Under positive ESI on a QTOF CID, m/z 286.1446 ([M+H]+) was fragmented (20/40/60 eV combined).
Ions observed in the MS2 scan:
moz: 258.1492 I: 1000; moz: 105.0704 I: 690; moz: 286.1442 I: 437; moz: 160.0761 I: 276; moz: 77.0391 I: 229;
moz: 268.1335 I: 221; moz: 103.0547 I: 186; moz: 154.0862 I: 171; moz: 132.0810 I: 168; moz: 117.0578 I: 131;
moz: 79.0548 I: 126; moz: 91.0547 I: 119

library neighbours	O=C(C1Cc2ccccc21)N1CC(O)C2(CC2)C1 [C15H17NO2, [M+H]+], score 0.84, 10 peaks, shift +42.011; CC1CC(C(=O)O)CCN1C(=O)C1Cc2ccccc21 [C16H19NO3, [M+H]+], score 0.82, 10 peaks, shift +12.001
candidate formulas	C17H19NO3 (+2.9 ppm), C11H20N5O2P (+6.5 ppm), C12H17F2N5O (-9.8 ppm); 24 CHNOPSFCl formulas within 10 ppm
formula	C17H19NO3
precursor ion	C17H20NO3+
fragments	258.1492 C16H20NO2+, 160.0761 C10H10NO+, 105.0704 C8H9+
diagnostic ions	91.0547 = benzyl/tropylium, 77.0391 = phenyl
rdbe	9
groups	carboxylic acid, amide, benzene ring, piperidine
smiles	O=C(O)C1CC12CCN(C(=O)C1Cc3ccccc31)CC2
name	6-{bicyclo[4.2.0]octa-1,3,5-triene-7-carbonyl}-6-azaspiro[2.5]octane-1-carboxylic acid
